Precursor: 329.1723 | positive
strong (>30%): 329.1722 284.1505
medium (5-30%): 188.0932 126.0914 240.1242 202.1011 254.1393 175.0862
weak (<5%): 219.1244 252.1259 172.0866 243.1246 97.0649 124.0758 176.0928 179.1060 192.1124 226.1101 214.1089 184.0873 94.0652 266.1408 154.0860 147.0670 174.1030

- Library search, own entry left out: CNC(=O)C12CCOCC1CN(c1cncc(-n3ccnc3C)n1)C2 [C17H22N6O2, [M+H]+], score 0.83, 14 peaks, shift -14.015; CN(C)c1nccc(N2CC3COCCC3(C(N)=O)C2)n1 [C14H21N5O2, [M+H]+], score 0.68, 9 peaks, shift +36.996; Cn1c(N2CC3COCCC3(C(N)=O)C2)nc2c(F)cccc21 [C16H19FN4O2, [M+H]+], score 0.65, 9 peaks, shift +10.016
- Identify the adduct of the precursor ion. [M+H]+
- MONOISOTOPIC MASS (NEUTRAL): 328.1648
- Which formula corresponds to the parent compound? C16H20N6O2
- Peak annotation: 284.1505 C15H18N5O+, 254.1393 C14H16N5+, 240.1242 C13H14N5+, 188.0932 C9H10N5+, 126.0914 C7H12NO+
- Losses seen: CH3NO (formamide (or NH3 + CO)) to 284.1505
- Output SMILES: n1c(N2CC3COCCC3(C(N)=O)C2)cncc1-n1ccnc1C
- Instrument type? Bruker timsTOF Pro 2
- CE: 40 eV
- CCS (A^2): 181.8
